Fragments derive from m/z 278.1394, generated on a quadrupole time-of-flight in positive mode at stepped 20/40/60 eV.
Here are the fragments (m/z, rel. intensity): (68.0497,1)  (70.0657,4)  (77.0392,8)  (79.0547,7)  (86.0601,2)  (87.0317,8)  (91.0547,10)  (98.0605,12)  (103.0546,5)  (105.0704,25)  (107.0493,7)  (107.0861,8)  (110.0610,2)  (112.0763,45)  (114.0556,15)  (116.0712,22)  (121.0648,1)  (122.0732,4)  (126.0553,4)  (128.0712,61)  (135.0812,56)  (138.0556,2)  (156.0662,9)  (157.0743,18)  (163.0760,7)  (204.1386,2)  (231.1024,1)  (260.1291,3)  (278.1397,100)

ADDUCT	[M+H]+
FORMULA	C15H19NO4
SMILES	O=C(O)C1CCN(C(=O)COc2ccc(C)c(C)c2)C1
